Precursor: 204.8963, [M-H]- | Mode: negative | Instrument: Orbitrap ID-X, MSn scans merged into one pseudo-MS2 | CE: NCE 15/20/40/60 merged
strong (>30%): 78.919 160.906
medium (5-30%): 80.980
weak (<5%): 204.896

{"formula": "C5H3BrO2S", "fragments": "160.906 C4H2BrS-; 80.980 C4HS-; 78.919 Br-", "neutral_losses": "CO2 (carbon dioxide) to 160.906", "class": "Organoheterocyclic compounds > Thiophenes > Thiophene carboxylic acids and derivatives", "smiles": "O=C(O)c1ccc(Br)s1"}
